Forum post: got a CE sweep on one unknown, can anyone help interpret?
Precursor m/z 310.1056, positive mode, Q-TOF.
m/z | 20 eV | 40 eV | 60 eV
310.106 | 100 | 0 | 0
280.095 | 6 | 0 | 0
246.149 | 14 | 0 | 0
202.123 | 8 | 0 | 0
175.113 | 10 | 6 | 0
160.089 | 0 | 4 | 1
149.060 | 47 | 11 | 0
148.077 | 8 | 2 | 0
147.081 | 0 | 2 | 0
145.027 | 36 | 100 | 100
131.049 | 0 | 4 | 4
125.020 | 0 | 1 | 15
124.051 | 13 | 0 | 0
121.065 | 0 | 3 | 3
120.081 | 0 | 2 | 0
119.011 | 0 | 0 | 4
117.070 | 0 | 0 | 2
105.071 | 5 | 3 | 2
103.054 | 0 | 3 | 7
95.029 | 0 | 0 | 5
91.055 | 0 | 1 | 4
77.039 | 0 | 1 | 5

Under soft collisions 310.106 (C16H15F3NO2+) leads; under hard collisions 145.027 (C7H4F3+) leads.
1. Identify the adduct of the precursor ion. [M+H]+
2. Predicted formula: C16H14F3NO2
3. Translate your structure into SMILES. Cc1ccc(C(=O)NCc2c(F)cc(F)cc2F)cc1CO
4. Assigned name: 3-(hydroxymethyl)-4-methyl-N-[(2,4,6-trifluorophenyl)methyl]benzamide
